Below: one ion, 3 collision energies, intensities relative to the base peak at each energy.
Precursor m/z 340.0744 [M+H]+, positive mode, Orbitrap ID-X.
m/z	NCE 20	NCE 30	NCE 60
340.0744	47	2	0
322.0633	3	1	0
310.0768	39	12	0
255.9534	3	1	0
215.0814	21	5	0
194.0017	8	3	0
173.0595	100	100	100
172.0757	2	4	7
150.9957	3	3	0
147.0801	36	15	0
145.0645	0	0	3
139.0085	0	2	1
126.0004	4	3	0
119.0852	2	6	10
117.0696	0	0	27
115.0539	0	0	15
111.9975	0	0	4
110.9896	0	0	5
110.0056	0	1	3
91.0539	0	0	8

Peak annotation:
173.0595 C11H9O2+; 147.0801 C10H11O+; 119.0852 C9H11+; 117.0696 C9H9+; 115.0539 C9H7+
Assigned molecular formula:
C17H13N3O3S
Predicted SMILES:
Cc1ccc2c(C)c(C(=O)Nc3nonc3-c3cccs3)oc2c1
